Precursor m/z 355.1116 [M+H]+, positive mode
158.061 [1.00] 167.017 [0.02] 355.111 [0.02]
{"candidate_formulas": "C11H20ClFN6O2S (+0.6 ppm), C19H18N2O3S (+1.4 ppm), C9H22ClF2N4O4P (+2.3 ppm), C16H16F2N2O5 (+4.5 ppm), C15H20ClN4O2P (+8.7 ppm); 108 CHNOPSFCl formulas within 10 ppm", "formula": "C19H18N2O3S", "fragments": "158.061 C10H8NO+", "smiles": "Cc1[nH]c2ccccc2c1C(=O)N(C)C1CS(=O)(=O)c2ccccc21", "instrument": "Bruker timsTOF Pro 2", "collision_energy": "20 eV", "ccs": "179.9"}
